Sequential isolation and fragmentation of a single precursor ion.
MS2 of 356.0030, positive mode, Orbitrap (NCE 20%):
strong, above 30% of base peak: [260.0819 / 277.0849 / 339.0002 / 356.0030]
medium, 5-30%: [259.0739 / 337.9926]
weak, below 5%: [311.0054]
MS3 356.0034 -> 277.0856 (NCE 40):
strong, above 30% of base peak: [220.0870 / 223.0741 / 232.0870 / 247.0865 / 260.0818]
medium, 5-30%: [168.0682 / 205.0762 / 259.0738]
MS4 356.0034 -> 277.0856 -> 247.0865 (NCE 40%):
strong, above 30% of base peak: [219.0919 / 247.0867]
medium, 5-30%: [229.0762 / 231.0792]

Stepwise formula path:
C16H11BrN3O2+ -(Br)-> C16H11N3O2+ -(NO)-> C16H11N2O+
1. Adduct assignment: [M+H]+
2. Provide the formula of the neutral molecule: C16H10BrN3O2
3. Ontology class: Organoheterocyclic compounds > Indoles and derivatives > Hydroxyindoles
4. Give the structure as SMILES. O=Nc1c(-c2c(O)[nH]c3cc(Br)ccc23)[nH]c2ccccc12
